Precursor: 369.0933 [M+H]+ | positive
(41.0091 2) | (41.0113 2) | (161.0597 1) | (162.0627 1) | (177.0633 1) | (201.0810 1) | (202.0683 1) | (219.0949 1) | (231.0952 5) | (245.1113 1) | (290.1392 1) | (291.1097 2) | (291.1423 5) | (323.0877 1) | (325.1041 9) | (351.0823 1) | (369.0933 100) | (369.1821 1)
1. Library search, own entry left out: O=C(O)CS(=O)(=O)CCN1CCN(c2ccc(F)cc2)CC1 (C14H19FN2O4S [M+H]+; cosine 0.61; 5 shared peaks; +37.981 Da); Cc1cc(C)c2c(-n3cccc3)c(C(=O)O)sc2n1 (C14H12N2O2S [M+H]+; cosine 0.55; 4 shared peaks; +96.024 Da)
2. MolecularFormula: C16H20N2O4S2
3. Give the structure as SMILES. O=C(O)CS(=O)(=O)CCN1CCC(c2nc3ccccc3s2)CC1
4. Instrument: Orbitrap ID-X
5. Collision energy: 20% (normalized)
